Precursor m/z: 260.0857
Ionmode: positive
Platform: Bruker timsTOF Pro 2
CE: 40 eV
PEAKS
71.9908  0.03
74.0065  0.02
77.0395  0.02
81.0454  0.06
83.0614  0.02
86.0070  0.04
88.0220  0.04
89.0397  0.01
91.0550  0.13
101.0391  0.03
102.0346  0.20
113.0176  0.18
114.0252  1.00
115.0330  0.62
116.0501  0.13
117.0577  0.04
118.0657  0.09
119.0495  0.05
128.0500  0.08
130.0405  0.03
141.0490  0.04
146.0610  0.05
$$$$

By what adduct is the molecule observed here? [M+H]+. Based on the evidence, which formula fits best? C13H13N3OS. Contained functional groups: nitrile; thioether; benzene ring; imidazole. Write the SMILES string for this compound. Cn1ccnc1SCCOc1ccc(C#N)cc1.
